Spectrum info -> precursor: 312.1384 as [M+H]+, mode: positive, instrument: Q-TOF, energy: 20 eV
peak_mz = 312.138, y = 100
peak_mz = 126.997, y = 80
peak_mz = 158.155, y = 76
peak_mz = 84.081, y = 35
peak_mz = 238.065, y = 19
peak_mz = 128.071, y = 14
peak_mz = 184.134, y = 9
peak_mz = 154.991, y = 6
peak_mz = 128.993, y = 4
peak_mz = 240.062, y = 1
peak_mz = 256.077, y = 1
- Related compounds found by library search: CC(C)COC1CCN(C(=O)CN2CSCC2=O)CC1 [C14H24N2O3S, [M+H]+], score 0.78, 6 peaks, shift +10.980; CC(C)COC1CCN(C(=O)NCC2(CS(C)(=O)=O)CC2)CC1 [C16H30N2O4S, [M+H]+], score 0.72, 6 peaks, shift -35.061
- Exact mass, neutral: 311.1304
- What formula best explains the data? C14H21N3O3S
- Structure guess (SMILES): CC(C)COC1CCN(C(=O)C(=O)Nc2nccs2)CC1
